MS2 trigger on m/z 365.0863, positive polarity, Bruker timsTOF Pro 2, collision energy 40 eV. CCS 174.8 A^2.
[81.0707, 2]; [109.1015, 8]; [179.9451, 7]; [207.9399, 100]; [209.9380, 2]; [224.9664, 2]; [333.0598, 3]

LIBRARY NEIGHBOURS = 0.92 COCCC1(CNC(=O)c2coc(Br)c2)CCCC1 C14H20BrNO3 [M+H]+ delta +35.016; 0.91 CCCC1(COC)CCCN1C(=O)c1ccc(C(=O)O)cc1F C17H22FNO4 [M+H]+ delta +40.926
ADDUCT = [M+H]+
FORMULA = C17H21BrN2O2
FRAGMENTS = 207.9399 C8H3BrNO+; 179.9451 C7H3BrN+; 109.1015 C8H13+
GROUPS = amide; methoxy; nitrile; benzene ring; pyrrolidine; aryl bromide
SMILES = CCCC1(COC)CCCN1C(=O)c1cccc(C#N)c1Br
